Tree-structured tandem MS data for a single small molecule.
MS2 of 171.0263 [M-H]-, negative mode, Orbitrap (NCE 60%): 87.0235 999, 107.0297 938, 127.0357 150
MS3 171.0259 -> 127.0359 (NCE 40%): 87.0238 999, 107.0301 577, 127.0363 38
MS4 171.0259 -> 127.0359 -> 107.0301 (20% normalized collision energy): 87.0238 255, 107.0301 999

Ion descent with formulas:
C8H5F2O2- -(CO2)-> C7H5F2- -(FH)-> C7H4F-
Formula	C8H6F2O2
Name	3,4-Difluorophenylacetic acid
Smiles	O=C(O)Cc1ccc(F)c(F)c1
